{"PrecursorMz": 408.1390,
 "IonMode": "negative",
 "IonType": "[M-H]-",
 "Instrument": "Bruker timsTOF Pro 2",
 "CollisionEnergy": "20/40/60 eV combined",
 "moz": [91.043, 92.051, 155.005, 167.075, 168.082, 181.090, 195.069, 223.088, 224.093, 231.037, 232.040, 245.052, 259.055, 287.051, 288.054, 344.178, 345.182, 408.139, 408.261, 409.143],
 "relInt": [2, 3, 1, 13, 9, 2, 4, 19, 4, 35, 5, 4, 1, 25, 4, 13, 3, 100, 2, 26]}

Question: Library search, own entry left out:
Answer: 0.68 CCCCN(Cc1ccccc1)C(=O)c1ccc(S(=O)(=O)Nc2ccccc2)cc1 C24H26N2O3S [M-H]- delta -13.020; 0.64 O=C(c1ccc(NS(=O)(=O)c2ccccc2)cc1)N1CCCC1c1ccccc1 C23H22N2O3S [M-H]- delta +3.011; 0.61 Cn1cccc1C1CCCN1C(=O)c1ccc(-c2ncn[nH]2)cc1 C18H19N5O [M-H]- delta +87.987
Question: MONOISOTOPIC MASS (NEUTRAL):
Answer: 409.1460
Question: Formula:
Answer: C22H23N3O3S
Question: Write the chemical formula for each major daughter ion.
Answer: 231.037 C12H9NO2S-, 92.051 C6H6N-
Question: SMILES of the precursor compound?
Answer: CC(C)(CNC(=O)c1ccc(S(=O)(=O)Nc2ccccc2)cc1)c1ccncc1
